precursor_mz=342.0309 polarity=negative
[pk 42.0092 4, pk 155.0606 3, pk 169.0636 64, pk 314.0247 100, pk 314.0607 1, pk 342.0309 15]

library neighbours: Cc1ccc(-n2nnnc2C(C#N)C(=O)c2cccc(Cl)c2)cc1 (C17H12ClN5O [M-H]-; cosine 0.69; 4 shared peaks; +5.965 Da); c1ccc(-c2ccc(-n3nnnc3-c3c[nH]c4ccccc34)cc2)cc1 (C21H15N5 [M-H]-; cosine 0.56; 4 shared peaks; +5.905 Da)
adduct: [M-H]-
candidate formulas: C16H11Cl2N5 (-2.8 ppm), C9H7ClF5N7 (+3.0 ppm), C7H13ClF3N3O7 (-3.6 ppm), C20H10NO3P (-4.8 ppm); 56 CHNOPSFCl formulas within 5 ppm
formula: C16H11Cl2N5
smiles: c1cc(-n2nnnc2-c2c[nH]c3ccc(C)cc23)cc(Cl)c1Cl
instrument: Orbitrap ID-X
collision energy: NCE 15/20/60 merged
